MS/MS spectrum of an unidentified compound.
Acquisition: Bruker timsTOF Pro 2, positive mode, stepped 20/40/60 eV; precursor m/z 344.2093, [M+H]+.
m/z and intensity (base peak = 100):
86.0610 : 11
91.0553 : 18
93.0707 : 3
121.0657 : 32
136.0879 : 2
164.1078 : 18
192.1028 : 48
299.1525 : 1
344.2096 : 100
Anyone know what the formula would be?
C18H25N5O2
Canonical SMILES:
Cc1nnc2n1CC(NCc1ccccc1OCC(=O)N(C)C)CC2
Best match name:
N,N-dimethyl-2-{2-[({3-methyl-5H,6H,7H,8H-[1,2,4]triazolo[4,3-a]pyridin-6-yl}amino)methyl]phenoxy}acetamide
